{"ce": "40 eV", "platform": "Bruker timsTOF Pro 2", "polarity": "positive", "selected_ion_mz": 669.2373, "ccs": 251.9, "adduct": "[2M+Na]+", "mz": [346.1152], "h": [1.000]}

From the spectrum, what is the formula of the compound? C16H16F3N3O
